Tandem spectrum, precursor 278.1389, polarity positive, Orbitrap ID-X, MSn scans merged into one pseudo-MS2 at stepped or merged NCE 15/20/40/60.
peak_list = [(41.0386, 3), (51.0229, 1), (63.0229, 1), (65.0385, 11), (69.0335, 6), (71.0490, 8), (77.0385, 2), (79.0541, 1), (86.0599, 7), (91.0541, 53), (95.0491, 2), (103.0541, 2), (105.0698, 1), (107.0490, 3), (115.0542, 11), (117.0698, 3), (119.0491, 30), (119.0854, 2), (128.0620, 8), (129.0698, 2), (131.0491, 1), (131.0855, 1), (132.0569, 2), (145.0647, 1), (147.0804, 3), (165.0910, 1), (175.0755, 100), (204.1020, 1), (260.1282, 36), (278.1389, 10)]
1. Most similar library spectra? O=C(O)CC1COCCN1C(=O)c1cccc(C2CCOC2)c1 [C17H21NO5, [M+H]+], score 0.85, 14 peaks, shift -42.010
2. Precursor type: [M+H]+
3. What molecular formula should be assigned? C15H19NO4
4. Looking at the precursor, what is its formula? C15H20NO4+
5. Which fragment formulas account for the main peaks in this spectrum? 260.1282 C15H18NO3+, 175.0755 C11H11O2+, 119.0491 C8H7O+, 115.0542 C9H7+, 91.0541 C7H7+
6. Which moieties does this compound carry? carboxylic acid; amide; benzene ring
7. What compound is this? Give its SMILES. CC(CNC(=O)c1cccc(C2CCOC2)c1)C(=O)O
